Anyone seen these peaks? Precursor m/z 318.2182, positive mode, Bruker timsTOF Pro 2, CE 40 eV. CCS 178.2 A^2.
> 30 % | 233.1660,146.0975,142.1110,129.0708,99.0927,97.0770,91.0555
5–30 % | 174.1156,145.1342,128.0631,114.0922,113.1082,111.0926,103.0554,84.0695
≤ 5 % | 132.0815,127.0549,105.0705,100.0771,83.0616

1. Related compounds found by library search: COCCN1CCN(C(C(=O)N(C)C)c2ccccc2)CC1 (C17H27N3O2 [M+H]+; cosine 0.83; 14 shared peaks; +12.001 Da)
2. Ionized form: [M+H]+
3. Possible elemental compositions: C18H27N3O2 (+1.9 ppm), C8H25F2N9O2 (+3.1 ppm), C13H28ClN7 (+4.6 ppm), C11H24FN9O (+6.7 ppm), C15H31N3O2S (-8.7 ppm); 12 CHNOPSFCl formulas within 10 ppm
4. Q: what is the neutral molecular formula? C18H27N3O2
5. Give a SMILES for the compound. COCCN1CCN(C(C(=O)NC2CC2)c2ccccc2)CC1
